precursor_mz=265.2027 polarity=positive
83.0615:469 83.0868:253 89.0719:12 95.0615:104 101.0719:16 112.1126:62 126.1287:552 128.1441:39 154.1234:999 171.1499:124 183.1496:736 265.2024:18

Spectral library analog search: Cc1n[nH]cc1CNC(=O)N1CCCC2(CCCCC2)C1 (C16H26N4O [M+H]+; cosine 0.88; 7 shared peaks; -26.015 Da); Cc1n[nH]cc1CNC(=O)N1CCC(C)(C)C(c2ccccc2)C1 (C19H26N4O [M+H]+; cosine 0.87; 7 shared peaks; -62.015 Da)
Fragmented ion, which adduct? [M+H]+
Anyone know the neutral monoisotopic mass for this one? 264.1950
Formula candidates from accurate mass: C14H24N4O (+1.6 ppm), C11H25FN4O2 (-2.8 ppm), C13H29ClN2O (-5.4 ppm), C13H28O5 (+6.6 ppm), C7H21FN10 (+7.4 ppm); 6 CHNOPSFCl formulas within 10 ppm
Formula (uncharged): C14H24N4O
SMILES: C(C)N(C(=O)NCc1c[nH]nc1C)C1CCCCC1
MS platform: Bruker timsTOF Pro 2
CE: 20 eV
CCS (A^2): 167.4
